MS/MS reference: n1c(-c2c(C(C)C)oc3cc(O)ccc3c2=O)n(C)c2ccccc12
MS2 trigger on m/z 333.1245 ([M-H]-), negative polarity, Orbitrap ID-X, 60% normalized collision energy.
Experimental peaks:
91.0183 110
109.0289 114
135.0081 148
171.0556 33
275.0453 45 C16H7N2O3-
276.0531 41 C16H8N2O3-
289.0611 106 C17H9N2O3-
303.0766 999 C18H11N2O3-
317.0922 193 C19H13N2O3-
318.1003 38 C19H14N2O3-
333.1238 293 C20H17N2O3-
